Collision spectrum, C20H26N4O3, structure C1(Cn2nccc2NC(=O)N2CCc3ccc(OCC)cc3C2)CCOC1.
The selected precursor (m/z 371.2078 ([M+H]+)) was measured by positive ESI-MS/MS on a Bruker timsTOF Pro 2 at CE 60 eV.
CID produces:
+++ [30-100%]:
105.0707,110.0358,122.0359,130.0664,158.0610,176.0730,194.0933
++ [5-30%]:
77.0389,103.0556,121.0658,133.0655,161.0478
CCS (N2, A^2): 197.0
